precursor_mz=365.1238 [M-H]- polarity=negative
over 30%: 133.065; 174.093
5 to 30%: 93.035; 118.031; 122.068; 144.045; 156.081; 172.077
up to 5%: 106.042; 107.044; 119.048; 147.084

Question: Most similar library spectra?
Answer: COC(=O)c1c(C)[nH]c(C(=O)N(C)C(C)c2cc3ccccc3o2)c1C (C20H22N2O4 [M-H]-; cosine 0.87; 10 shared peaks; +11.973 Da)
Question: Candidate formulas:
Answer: C14H18F4N4O3 (-1.2 ppm), C17H17F3N4O2 (+2.0 ppm), C19H26O3S2 (-3.4 ppm), C14H24ClFN4O2S (+5.0 ppm); 102 CHNOPSFCl formulas within 10 ppm
Question: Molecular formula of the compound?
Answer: C17H17F3N4O2
Question: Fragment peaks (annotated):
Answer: 174.093 C11H12NO-; 172.077 C11H10NO-; 156.081 C11H10N-; 133.065 C9H9O-
Question: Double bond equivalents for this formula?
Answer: 10
Question: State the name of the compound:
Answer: 1-[1-(1-benzofuran-2-yl)ethyl]-1-methyl-3-[1-(2,2,2-trifluoroethyl)-1H-pyrazol-4-yl]urea
Question: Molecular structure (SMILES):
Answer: c1(NC(=O)N(C)C(C)c2cc3ccccc3o2)cnn(CC(F)(F)F)c1
Question: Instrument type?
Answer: Bruker timsTOF Pro 2
Question: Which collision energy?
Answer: 40 eV
Question: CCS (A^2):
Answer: 212.4
